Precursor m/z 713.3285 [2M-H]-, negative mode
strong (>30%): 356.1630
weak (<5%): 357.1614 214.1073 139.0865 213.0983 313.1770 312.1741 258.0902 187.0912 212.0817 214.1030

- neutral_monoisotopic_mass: 357.1689
- Determine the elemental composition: C19H23N3O4
- Determine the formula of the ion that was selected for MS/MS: C38H45N6O8-
- Assign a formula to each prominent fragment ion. 356.1630 C19H22N3O4-; 139.0865 C7H11N2O-
- Structure, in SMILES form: CC(C)(C)Cc1nc(-c2cccc(C(=O)N3CCCC3C(=O)O)c2)no1
- MS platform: Bruker timsTOF Pro 2
- Collision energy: stepped 20/40/60 eV
- Collision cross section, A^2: 255.0
